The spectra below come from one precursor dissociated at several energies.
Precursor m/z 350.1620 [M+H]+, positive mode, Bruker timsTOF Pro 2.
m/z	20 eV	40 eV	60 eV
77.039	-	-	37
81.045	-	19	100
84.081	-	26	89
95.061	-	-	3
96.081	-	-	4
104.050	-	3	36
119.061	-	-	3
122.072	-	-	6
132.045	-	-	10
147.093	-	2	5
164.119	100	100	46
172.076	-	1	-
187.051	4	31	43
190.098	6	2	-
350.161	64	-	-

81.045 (C4H5N2+) becomes the base peak at high energy, while 164.119 (C9H14N3+) holds that role at low energy.
FRAGMENTS	187.051 C10H7N2O2+; 164.119 C9H14N3+; 104.050 C7H6N+; 84.081 C5H10N+; 81.045 C4H5N2+; 77.039 C6H5+
FORMULA	C19H19N5O2
SMILES	O=C(c1nn(-c2ccccc2)cc1O)N1CCCCC1c1ncccn1
